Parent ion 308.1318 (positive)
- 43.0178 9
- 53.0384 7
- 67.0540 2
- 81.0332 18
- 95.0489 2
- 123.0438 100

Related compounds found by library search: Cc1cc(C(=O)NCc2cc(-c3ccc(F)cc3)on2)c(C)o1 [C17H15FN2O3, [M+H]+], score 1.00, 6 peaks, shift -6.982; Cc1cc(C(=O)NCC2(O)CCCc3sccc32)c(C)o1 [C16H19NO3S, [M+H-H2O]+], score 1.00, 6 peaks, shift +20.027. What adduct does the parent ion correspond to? [M+H]+. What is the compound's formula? C16H21NO3S. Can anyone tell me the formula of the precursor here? C16H22NO3S+. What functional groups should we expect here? amide, alcohol, furan, thiophene. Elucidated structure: Cc1cc(C(=O)NCCC(CCO)c2cccs2)c(C)o1. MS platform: Orbitrap ID-X. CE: 60% (normalized).
